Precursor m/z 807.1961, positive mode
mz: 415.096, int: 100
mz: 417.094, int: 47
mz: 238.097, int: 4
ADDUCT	[2M+Na]+
FORMULA	C21H17ClN4O2
INSTRUMENT	Bruker timsTOF Pro 2
COLLISION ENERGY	stepped 20/40 eV
CCS	258.0
